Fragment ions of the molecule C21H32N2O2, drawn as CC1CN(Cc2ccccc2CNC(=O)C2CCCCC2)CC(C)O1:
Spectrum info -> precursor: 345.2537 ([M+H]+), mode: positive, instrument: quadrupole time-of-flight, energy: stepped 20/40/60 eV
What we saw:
large (above 30% of base peak): [120.0812,345.2543]
medium (5-30%): [83.0856,93.0701,105.0702,230.1544]
small (below 5%): [91.0544,118.0656,218.1544]
CCS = 187.2
